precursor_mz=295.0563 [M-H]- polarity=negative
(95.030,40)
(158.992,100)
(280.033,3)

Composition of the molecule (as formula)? C13H13FN2O3S. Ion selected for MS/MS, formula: C13H12FN2O3S-. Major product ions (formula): 158.992 C6H4FO2S-, 95.030 C6H4F-. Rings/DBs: 8. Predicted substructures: methoxy; sulfonamide; benzene ring; pyridine; aryl fluoride. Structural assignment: COc1ccc(NS(=O)(=O)c2ccc(F)cc2)c(C)n1. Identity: 4-fluoro-N-(6-methoxy-2-methylpyridin-3-yl)benzene-1-sulfonamide. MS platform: Bruker timsTOF Pro 2. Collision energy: 40 eV. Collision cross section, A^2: 163.9.
